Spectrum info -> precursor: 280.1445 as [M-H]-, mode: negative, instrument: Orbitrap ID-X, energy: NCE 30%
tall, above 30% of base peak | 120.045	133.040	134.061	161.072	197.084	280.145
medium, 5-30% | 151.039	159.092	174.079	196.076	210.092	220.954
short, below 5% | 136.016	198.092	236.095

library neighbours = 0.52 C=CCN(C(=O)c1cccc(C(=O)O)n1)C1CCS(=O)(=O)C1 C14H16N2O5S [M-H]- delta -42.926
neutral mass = 281.1528
candidate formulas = C9H23N5O3S (-1.4 ppm), C7H17F2N9O (-2.3 ppm), C17H19N3O (-3.7 ppm), C11H24ClN3O3 (+4.1 ppm); 8 CHNOPSFCl formulas within 5 ppm
formula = C17H19N3O
fragments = 197.084 C13H11NO-; 174.079 C10H10N2O-; 161.072 C9H9N2O-; 159.092 C10H11N2-; 120.045 C7H6NO-
smiles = Cc1ccc(N(CC2=NCCN2)c2cccc(O)c2)cc1
name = phentolamine
